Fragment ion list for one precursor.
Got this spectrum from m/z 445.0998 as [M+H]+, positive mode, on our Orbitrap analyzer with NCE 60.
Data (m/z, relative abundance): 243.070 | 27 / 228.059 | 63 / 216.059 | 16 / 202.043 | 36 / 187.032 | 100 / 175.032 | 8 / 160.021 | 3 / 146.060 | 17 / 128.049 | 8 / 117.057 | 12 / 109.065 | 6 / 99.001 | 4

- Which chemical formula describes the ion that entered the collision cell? C20H21N4O4S2+
- What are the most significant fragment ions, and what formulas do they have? 243.070 C12H11N4S+, 228.059 C12H10N3S+, 216.059 C11H10N3S+, 202.043 C10H8N3S+, 109.065 C7H9O+
- Single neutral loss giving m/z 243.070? C8H10O4S
- Elemental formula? C20H20N4O4S2
- Which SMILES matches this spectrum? COc1ccc(OC)c(S(=O)(=O)NCc2c(-c3ccccc3)nc3sc(C)nn23)c1
- What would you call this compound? 2,5-DIMETHOXY-N-({2-METHYL-6-PHENYLIMIDAZO[2,1-B][1,3,4]THIADIAZOL-5-YL}METHYL)BENZENE-1-SULFONAMIDE
